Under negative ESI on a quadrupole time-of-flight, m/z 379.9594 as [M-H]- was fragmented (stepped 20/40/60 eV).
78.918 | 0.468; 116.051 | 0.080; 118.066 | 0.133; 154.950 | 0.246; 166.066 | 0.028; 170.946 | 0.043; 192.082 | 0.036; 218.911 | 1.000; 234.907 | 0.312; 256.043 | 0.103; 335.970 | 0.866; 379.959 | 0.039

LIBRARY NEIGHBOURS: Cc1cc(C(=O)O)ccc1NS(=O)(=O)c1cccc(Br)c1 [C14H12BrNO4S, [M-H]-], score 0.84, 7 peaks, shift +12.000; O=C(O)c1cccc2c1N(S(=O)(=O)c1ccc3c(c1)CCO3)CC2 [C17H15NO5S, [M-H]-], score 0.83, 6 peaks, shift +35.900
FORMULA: C15H12BrNO4S
DIAGNOSTIC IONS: 78.918 = bromide
SMILES: O=C(O)c1cccc2c1N(S(=O)(=O)c1ccc(Br)cc1)CC2
